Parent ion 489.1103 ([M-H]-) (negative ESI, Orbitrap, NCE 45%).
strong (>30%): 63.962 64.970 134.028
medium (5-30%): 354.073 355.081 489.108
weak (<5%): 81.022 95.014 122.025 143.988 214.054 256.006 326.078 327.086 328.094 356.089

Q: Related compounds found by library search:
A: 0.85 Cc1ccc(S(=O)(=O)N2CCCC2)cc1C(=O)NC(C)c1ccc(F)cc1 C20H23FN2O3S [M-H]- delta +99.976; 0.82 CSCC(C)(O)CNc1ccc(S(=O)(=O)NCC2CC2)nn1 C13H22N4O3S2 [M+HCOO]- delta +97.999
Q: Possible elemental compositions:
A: C24H21F3N2O4S (+0.3 ppm), C13H17F6N10O2P (-0.4 ppm), C14H28ClF4N4O4PS (-3.6 ppm), C19H24F2N4O5S2 (+4.0 ppm), C26H22N2O6S (-4.7 ppm); 245 CHNOPSFCl formulas within 5 ppm
Q: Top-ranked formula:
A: C24H21F3N2O4S
Q: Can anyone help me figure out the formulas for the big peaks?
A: 134.028 C4H8NO2S-; 64.970 HO2S-; 63.962 O2S-
Q: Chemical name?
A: TBOPP
Q: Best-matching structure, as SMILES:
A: O=C(Cn1cc(S(=O)(=O)N2CCCC2)ccc1=O)c1ccc(-c2cccc(C(F)(F)F)c2)cc1
